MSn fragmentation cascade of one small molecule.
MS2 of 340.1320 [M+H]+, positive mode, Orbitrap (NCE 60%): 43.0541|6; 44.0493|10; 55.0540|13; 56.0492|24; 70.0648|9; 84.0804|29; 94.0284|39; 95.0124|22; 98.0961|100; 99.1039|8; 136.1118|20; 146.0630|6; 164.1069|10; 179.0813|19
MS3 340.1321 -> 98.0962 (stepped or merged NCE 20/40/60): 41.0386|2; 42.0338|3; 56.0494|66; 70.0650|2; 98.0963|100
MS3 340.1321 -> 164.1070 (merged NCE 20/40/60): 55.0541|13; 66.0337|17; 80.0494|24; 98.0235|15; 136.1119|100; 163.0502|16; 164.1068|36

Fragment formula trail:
C15H22N3O4S+ -(C9H10N2O4S)-> C6H12N+
Give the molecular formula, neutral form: C15H21N3O4S. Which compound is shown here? 4-METHYL-1-({5-[5-(PROPAN-2-YL)-1,3,4-OXADIAZOL-2-YL]FURAN-2-YL}SULFONYL)PIPERIDINE. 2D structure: CC1CCN(S(=O)(=O)c2ccc(-c3nnc(C(C)C)o3)o2)CC1.
